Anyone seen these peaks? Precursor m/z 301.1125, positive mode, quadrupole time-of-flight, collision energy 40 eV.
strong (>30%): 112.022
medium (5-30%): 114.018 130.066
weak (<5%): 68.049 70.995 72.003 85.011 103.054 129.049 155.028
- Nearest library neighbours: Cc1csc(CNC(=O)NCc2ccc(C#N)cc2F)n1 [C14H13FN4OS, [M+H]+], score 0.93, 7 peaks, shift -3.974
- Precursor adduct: [M+H]+
- Mass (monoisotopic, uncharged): 300.1045
- Candidate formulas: C15H16N4OS (+2.5 ppm), C11H16N4O6 (-5.9 ppm), C12H14F2N4O3 (+6.1 ppm); 43 CHNOPSFCl formulas within 10 ppm
- What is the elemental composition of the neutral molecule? C15H16N4OS
- Peak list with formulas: 130.066 C9H8N+, 129.049 C5H9N2S+, 112.022 C5H6NS+, 103.054 C8H7+
- Please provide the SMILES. O=C(NCc1nc(C)cs1)NC(C)c1ccc(C#N)cc1
